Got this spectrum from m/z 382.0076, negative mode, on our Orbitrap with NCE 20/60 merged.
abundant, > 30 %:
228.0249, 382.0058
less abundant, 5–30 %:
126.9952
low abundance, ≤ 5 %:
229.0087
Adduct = [M-H]-
Neutral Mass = 383.0148
Candidate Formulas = C15H8ClF6NO2 (+0.3 ppm), C10H8F3N5O6S (+0.4 ppm), C11H11ClFN3O9 (-5.0 ppm); 90 CHNOPSFCl formulas within 5 ppm
Formula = C15H8ClF6NO2
Class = Anilides
Groups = amide, phenol, benzene ring, trifluoromethyl, aryl chloride
Smiles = O=C(Nc1cc(C(F)(F)F)cc(C(F)(F)F)c1)c1cc(Cl)ccc1O
